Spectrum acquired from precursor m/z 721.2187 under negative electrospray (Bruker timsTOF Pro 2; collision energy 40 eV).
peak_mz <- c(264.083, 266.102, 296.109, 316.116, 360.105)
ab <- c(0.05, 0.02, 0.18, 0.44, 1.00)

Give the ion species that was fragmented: [2M-H]-. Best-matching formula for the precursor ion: C38H33F4N2O8-. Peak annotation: 360.105 C19H16F2NO4-; 316.116 C18H16F2NO2-; 296.109 C18H15FNO2-; 264.083 C17H11FNO-. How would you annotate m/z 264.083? C17H11FNO-. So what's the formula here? C19H17F2NO4. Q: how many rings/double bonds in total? 11. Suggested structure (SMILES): O=C(O)c1ccc(C(=O)NCC2CCOC2c2ccc(F)cc2)c(F)c1. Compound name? rac-3-fluoro-4-({[(2R,3S)-2-(4-fluorophenyl)oxolan-3-yl]methyl}carbamoyl)benzoic acid.
